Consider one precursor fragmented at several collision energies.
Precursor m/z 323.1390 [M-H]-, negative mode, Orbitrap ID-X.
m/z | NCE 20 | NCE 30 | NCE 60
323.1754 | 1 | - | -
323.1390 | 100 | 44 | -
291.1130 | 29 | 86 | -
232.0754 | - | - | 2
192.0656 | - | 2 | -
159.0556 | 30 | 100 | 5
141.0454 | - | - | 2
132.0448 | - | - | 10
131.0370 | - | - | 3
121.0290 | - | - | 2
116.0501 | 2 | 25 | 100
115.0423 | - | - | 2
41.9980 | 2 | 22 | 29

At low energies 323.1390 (C19H19N2O3-) dominates the spectrum; 116.0501 (C8H6N-) does so at high energies.
1. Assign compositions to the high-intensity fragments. 291.1130 C18H15N2O2-, 159.0556 C9H7N2O-, 116.0501 C8H6N-, 41.9980 CNO-
2. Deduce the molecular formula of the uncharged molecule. C19H20N2O3
3. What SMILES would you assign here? COc1cccc(C(CNC(=O)c2cc3ccccc3[nH]2)OC)c1
